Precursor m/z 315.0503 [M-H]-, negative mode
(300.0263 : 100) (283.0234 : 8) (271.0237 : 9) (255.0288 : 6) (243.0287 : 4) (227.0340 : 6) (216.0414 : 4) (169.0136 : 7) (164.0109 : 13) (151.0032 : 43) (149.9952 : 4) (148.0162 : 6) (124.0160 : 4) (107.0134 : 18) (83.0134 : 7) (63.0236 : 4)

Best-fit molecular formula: C16H12O7
Any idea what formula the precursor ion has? C16H11O7-
Main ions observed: 300.0263 C15H8O7-; 283.0234 C15H7O6-; 271.0237 C14H7O6-; 255.0288 C14H7O5-; 164.0109 C8H4O4-; 151.0032 C7H3O4-; 148.0162 C8H4O3-; 107.0134 C6H3O2-
What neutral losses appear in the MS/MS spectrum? CH3 (a methyl radical) to 300.0263; CH4O (methanol) to 283.0234
Indicative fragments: 151.0032 = flavonoid A-ring RDA ion (1,3A-)
To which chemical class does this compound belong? Flavones
Substance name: Isorhamnetin
Assigned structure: COc1cc(-c2oc3cc(O)cc(O)c3c(=O)c2O)ccc1O
Which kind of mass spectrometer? Orbitrap ID-X
Energy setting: NCE 45%
